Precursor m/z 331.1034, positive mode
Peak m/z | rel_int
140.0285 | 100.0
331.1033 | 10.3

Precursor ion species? [M+H]+. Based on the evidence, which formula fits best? C16H15FN4OS. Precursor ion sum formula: C16H16FN4OS+. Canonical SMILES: Cc1nsc(NC(=O)NC2CC(c3ccc(F)cc3)C2)c1C#N. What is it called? 1-(4-cyano-3-methyl-1,2-thiazol-5-yl)-3-[(1r,3r)-3-(4-fluorophenyl)cyclobutyl]urea. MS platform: Bruker timsTOF Pro 2. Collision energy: 20 eV. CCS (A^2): 185.8.
